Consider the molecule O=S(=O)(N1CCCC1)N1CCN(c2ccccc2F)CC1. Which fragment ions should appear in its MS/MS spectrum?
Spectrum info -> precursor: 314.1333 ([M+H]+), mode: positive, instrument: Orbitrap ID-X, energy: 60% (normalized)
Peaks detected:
strong (>30%): 56.0493 138.0711
medium (5-30%): 152.0868 179.0979
weak (<5%): 122.0398 150.0712 177.0822
